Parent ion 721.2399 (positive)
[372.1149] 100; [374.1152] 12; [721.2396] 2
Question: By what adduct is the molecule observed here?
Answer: [2M+Na]+
Question: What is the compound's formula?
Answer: C20H19N3OS
Question: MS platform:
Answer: Bruker timsTOF Pro 2
Question: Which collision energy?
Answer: 20 eV
Question: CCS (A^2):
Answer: 275.6
